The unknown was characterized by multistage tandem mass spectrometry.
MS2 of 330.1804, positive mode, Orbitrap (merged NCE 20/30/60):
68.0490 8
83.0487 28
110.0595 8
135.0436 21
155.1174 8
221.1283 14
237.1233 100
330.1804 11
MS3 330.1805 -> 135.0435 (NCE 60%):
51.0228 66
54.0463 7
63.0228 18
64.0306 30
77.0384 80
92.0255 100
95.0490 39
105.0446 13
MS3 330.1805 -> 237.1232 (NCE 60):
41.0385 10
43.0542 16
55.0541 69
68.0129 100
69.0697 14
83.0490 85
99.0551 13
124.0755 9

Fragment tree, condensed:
C18H24N3O3+ -(C6H7N)-> C12H17N2O3+
Q: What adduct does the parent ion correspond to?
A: [M+H]+
Q: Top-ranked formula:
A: C18H23N3O3
Q: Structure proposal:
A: CC1(C)CC(=O)CC(=NNC(=O)CCC(=O)Nc2ccccc2)C1
